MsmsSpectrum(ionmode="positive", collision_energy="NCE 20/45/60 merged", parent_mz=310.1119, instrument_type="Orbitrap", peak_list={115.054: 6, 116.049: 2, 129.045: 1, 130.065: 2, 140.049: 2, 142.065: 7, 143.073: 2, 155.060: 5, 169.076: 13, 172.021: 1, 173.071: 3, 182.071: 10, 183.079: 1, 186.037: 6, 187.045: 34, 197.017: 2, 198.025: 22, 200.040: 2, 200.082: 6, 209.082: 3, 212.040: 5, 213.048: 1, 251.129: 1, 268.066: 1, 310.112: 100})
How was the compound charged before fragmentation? [M+H]+
Deduce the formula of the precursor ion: C16H16N5S+
For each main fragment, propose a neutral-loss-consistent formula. 142.065 C10H8N+
Which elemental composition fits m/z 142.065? C10H8N+
Empirical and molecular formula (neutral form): C16H15N5S
Key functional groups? benzene ring; pyridine
What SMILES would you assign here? Cc1cc(-c2nn3c(C(C)C)nnc3s2)c2ccccc2n1
